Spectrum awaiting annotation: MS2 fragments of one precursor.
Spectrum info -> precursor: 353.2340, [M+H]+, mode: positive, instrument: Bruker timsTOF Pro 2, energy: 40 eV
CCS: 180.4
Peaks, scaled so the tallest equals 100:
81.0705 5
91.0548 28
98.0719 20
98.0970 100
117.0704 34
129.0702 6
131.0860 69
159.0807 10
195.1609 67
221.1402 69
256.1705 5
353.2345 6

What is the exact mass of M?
352.2263
Parent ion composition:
C21H29N4O+
Write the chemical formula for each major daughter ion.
221.1402 C11H17N4O+, 131.0860 C10H11+, 98.0970 C6H12N+
Suggest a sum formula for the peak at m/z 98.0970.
C6H12N+
The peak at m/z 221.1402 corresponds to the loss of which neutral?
C10H12
Can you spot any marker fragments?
91.0548 = benzyl/tropylium
Empirical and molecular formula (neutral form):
C21H28N4O
RDBE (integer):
10
Which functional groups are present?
amide, benzene ring, piperidine
Enter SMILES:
Cc1nc(C)n(CC2CCCN(C(=O)CC3CC3c3ccccc3)C2)n1
Chemical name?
1-{3-[(3,5-dimethyl-1H-1,2,4-triazol-1-yl)methyl]piperidin-1-yl}-2-[(1S,2R)-2-phenylcyclopropyl]ethan-1-one
